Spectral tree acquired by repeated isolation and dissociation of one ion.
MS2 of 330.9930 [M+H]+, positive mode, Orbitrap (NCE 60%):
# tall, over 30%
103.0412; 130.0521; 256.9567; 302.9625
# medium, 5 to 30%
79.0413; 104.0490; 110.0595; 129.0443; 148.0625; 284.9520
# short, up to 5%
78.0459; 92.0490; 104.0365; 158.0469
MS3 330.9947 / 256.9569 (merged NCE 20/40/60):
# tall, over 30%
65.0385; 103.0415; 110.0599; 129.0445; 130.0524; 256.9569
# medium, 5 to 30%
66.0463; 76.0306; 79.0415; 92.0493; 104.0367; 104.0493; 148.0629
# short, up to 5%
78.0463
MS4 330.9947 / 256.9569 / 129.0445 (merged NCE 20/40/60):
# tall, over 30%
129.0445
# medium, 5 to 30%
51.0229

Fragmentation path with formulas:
C11H12IN2O2+, minus C3H6O2 gives C8H6IN2+, minus HI gives C8H5N2+
Formula: C11H11IN2O2
Smiles: CCOC(=O)c1nc2ccc(C)cn2c1I
